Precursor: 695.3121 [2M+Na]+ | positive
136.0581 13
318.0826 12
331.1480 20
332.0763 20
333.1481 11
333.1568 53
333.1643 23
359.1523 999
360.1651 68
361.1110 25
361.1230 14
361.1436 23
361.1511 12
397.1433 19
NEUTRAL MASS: 336.1620
FORMULA: C16H24N4O2S
PRECURSOR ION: C32H48N8NaO4S2+
INSTRUMENT: Bruker timsTOF Pro 2
COLLISION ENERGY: 40 eV
CCS: 257.5
